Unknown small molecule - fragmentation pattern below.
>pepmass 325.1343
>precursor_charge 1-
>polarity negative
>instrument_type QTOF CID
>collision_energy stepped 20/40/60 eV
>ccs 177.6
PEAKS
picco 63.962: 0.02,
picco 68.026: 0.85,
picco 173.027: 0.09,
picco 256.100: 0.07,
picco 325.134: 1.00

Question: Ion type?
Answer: [M-H]-
Question: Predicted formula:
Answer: C14H22N4O3S
Question: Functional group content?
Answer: amide, sulfone, piperidine
Question: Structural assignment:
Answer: N1(C(=O)CS(=O)(=O)C2CCCC2)CCCC(n2cncn2)C1
